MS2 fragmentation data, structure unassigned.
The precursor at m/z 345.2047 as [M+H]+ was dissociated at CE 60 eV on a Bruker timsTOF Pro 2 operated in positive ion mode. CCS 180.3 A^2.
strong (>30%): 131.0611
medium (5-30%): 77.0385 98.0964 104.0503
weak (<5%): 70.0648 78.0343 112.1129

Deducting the [M+H]+ adduct from the precursor gives 345.2047 - 1.0073 = 344.1974 Da.
36 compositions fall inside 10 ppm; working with C17H24N6O2 (+3.9 ppm; RDBE 9).
My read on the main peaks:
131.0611 C8H7N2+, loss of C9H18N4O2
104.0503 C7H6N+, loss of C10H19N5O2
98.0964 C6H12N+, loss of C11H13N5O2
77.0385 C6H5+, loss of C11H20N6O2; phenyl
Fragment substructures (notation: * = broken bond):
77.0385 *c1ccc(*)cc1
Everything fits n1(-c2ccc(CC(=O)N3CCN(CC(C)(C)O)CC3)cc2)cnnn1, a C17H24N6O2 molecule.
